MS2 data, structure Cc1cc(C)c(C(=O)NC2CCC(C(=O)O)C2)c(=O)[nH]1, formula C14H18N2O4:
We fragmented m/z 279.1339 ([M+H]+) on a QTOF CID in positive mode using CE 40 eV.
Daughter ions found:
150.056(100%)
149.071(5%)
94.066(13%)
